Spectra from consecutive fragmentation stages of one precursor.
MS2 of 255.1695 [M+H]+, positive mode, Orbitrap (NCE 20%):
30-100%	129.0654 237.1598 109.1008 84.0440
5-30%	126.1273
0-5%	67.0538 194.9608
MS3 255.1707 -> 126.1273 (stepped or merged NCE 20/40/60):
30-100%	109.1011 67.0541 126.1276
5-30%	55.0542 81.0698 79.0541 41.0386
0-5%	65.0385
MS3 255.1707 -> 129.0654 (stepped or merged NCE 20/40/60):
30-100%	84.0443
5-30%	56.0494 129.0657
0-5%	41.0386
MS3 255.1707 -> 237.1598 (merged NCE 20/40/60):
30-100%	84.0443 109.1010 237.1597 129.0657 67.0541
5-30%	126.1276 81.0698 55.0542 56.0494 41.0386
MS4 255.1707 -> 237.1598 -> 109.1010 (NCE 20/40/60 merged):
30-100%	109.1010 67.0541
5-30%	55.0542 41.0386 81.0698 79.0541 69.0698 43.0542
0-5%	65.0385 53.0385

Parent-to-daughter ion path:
C13H23N2O3+ -(C5H7NO3)-> C8H16N+
C13H23N2O3+ -(C8H14O)-> C5H9N2O2+
C13H23N2O3+ -(H2O)-> C13H21N2O2+ -(C5H8N2O2)-> C8H13+
formula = C13H22N2O3
smiles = CC1CCCC(O)(CNC(=O)C2CCC(=O)N2)C1
